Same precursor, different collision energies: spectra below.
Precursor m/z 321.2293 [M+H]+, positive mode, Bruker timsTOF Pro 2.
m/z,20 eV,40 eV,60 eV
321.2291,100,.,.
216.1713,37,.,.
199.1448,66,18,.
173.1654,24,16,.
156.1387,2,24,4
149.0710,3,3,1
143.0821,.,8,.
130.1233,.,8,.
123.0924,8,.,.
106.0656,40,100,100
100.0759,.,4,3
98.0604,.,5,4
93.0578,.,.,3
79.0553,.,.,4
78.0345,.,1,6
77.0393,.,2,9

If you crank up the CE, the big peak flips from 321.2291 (C17H29N4O2+) to 106.0656 (C7H8N+).
Major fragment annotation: 216.1713 C10H22N3O2+; 199.1448 C10H19N2O2+; 173.1654 C9H21N2O+; 156.1387 C9H18NO+; 106.0656 C7H8N+. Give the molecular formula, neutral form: C17H28N4O2. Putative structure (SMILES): c1cc(CCNC(=O)NCC2CN(CC(C)C)CCO2)ccn1.
